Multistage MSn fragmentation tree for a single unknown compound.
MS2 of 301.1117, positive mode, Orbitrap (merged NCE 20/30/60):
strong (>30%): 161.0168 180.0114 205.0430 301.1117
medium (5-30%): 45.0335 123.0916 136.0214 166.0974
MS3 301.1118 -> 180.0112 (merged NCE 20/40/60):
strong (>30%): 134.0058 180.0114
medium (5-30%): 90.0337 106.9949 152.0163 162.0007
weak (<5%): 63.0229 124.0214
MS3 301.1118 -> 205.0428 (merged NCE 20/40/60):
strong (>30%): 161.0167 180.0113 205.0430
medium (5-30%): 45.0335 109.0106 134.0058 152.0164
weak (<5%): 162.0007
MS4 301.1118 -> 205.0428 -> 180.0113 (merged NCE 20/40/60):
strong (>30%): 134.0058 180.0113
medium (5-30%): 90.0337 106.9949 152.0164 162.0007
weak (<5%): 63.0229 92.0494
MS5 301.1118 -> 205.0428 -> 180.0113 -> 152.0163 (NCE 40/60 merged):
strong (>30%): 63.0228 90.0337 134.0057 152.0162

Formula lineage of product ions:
C15H17N4OS+ -(C5H8N2)-> C10H9N2OS+
adduct	[M+H]+
formula	C15H16N4OS
smiles	Cc1cc(C)n(CCNC(=O)c2nc3ccccc3s2)n1
